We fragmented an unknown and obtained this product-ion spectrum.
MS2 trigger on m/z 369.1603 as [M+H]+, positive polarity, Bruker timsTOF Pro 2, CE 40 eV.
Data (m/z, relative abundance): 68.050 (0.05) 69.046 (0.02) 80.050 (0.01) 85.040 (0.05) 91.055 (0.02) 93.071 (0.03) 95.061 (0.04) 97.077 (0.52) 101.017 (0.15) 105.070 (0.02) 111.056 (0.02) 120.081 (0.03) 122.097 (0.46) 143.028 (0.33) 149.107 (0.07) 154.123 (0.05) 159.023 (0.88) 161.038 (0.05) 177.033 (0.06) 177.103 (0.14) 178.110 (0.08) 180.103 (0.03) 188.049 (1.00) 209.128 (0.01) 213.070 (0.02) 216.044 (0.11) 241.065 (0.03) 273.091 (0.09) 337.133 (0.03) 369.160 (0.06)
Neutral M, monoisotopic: 368.1518
Give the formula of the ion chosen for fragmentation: C16H25N4O4S+
Which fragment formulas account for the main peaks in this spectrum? 188.049 C6H10N3O2S+; 143.028 C5H7N2OS+; 122.097 C8H12N+; 101.017 C3H5N2S+; 97.077 C5H9N2+
Going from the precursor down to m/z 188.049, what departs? C10H15NO2
What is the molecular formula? C16H24N4O4S
Structure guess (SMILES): COC1C2CC3CN(C(=O)CNS(=O)(=O)c4cn(C)c(C)n4)C1C3C2
Which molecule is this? N-(2-{2-methoxy-4-azatricyclo[4.2.1.0,3,7]nonan-4-yl}-2-oxoethyl)-1,2-dimethyl-1H-imidazole-4-sulfonamide
